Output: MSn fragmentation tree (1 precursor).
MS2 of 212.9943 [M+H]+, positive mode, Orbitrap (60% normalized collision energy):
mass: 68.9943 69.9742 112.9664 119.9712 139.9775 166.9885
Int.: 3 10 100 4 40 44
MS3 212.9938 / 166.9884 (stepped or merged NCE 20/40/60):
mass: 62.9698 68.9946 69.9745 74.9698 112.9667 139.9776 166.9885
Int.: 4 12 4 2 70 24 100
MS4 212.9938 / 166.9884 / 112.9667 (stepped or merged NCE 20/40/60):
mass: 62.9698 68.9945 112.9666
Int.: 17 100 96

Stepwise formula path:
C5H4F3N2O2S+, minus CH2O2 gives C4H2F3N2S+, minus C2H2N2 gives C2F3S+
Q: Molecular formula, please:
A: C5H3F3N2O2S
Q: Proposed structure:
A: Nc1nc(C(=O)O)c(C(F)(F)F)s1
